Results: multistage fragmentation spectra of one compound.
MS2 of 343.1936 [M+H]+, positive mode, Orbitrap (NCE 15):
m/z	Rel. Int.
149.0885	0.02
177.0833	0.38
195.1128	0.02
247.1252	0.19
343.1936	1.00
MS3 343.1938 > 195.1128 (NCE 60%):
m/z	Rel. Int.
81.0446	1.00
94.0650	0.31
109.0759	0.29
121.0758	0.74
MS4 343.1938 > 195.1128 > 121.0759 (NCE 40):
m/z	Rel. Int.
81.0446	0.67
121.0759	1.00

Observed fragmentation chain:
C16H25F2N4O2+ -(C6H10F2N2)-> C10H15N2O2+ -(C3H6O2)-> C7H9N2+
Q: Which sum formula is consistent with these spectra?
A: C16H24F2N4O2
Q: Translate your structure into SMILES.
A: CCn1nccc1C1OCCC1C(=O)N1CCN(CC(F)F)CC1
